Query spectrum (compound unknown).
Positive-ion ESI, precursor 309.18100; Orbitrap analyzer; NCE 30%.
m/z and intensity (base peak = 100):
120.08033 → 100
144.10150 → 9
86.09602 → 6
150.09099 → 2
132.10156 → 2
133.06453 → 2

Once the [M+H]+ adduct is accounted for, M = 309.18100 - 1.0073 = 308.1737 Da.
Mass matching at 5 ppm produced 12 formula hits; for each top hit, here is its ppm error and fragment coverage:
C16H24N2O4 +0.4 ppm, 100%
C17H20N6 -4.0 ppm, 87%
C17H25FN2S +4.8 ppm, 87%
The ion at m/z 144.10150 discriminates the candidates: C16H24N2O4 gives C7H14NO2+, while C17H20N6 offers no subformula.
Final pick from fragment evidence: C16H24N2O4, at +0.4 ppm, RDBE 6.
Key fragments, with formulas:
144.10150 C7H14NO2+, loss of C9H11NO2
120.08033 C8H10N+, loss of C8H15NO4
86.09602 C5H12N+, loss of C11H13NO4; leucine/isoleucine immonium
Best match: Bestatin (C16H24N2O4), SMILES CC(C)CC(NC(=O)C(O)C(N)Cc1ccccc1)C(=O)O
Which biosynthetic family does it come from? Amino acids and Peptides / Small peptides
Most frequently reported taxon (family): Streptomycetaceae
